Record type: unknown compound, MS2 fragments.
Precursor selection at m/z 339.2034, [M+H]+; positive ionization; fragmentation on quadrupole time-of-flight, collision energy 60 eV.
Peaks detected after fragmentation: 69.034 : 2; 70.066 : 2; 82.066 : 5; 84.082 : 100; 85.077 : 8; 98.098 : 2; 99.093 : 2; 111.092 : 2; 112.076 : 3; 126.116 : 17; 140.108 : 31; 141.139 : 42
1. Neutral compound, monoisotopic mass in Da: 338.1954
2. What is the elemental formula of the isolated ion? C16H27N4O4+
3. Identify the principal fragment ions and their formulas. 141.139 C8H17N2+; 140.108 C8H14NO+; 84.082 C5H10N+
4. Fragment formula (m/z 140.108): C8H14NO+
5. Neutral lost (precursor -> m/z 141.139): C8H10N2O4
6. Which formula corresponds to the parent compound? C16H26N4O4
7. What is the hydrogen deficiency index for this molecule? 6
8. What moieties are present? lactam, methoxy, tertiary amine, piperazine
9. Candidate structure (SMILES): O1CCC(OC)(c2nnc(CN3CCN(CC)C(=O)C3(C)C)o2)C1
10. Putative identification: 1-ethyl-4-{[5-(3-methoxyoxolan-3-yl)-1,3,4-oxadiazol-2-yl]methyl}-3,3-dimethylpiperazin-2-one
